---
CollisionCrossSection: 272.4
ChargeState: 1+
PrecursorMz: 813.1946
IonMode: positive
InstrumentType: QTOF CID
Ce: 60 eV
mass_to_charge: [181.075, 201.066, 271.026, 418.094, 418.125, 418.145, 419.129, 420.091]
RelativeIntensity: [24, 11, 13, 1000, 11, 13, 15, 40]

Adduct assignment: [2M+Na]+. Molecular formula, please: C21H18ClN3O3. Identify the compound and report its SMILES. Cc1onc(-c2ccccc2Cl)c1C(=O)NCC(=O)N1Cc2ccccc2C1.
